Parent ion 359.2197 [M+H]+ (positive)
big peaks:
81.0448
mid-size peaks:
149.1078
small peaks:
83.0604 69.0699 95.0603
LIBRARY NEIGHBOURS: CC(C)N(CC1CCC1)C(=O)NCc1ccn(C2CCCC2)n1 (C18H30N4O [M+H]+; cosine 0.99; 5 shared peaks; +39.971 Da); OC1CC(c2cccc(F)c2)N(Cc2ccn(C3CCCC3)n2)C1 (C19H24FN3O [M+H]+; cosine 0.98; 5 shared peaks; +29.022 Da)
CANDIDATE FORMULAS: C17H30F4O3 (-1.9 ppm), C18H26N6O2 (+2.0 ppm), C18H34N2OS2 (+3.3 ppm), C17H33F3O2S (-8.1 ppm); 41 CHNOPSFCl formulas within 10 ppm
FORMULA: C18H26N6O2
FRAGMENTS: 149.1078 C9H13N2+, 83.0604 C4H7N2+, 81.0448 C4H5N2+
SMILES: CC(=O)NC1(c2nc(C)no2)CCN(Cc2ccn(C3CCCC3)n2)C1
INSTRUMENT: Bruker timsTOF Pro 2
COLLISION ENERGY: 60 eV
CCS: 189.2
